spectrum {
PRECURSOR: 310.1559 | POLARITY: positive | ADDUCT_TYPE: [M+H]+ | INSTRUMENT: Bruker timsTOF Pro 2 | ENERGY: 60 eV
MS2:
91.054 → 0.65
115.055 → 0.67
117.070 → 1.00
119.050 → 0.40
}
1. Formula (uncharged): C18H19N3O2
2. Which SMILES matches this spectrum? Cc1ccc(-c2cnc(Cn3ncc4c3CC(O)CC4)o2)cc1
